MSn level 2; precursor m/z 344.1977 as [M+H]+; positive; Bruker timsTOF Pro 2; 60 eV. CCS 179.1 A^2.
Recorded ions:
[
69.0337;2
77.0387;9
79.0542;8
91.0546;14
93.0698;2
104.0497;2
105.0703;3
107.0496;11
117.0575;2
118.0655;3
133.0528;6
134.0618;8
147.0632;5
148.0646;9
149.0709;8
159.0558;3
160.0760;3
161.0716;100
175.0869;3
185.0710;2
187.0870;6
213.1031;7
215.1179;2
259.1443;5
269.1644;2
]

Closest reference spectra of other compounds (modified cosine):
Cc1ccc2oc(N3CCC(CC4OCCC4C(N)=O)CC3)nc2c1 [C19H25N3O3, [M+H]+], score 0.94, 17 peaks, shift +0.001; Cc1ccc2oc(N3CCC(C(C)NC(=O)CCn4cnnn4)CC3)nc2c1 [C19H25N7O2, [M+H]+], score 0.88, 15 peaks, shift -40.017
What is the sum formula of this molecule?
C19H25N3O3
For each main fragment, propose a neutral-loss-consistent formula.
161.0716 C9H9N2O+; 149.0709 C8H9N2O+; 148.0646 C8H8N2O+; 134.0618 C8H8NO+; 107.0496 C7H7O+; 91.0546 C7H7+; 79.0542 C6H7+; 77.0387 C6H5+
Rings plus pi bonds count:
9
Structure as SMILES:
Cc1cccc2nc(N3CCC(CC4OCCC4C(N)=O)CC3)oc12
